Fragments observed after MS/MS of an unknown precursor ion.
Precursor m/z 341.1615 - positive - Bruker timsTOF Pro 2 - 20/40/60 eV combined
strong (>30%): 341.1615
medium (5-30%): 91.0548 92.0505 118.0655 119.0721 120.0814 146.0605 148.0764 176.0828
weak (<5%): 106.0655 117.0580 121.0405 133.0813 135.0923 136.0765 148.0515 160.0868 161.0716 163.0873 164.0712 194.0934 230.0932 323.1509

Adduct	[M+H]+
Formula	C18H20N4O3
Rdbe	11
Groups	carboxylic acid; amide; pyridine; piperidine; pyrazole
Smiles	C1(c2[nH]ncc2C(=O)O)CCCCN1C(=O)c1ccnc(C2CC2)c1
